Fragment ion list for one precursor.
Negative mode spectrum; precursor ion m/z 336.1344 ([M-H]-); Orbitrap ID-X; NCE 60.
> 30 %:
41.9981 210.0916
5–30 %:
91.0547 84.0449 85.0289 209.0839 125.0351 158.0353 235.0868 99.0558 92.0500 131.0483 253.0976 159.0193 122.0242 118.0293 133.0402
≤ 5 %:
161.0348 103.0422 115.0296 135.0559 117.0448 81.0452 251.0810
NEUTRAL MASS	337.1426
PRECURSOR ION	C19H18N3O3-
FRAGMENTS	210.0916 C14H12NO-; 91.0547 C7H7-; 41.9981 CNO-
DIAGNOSTIC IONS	41.9981 = cyanate
FORMULA	C19H19N3O3
RDBE	12
GROUPS	amide, benzene ring
SMILES	N(C(=O)c1ccccc1C)c1ccc(C(=O)NNC(=O)C2CC2)cc1
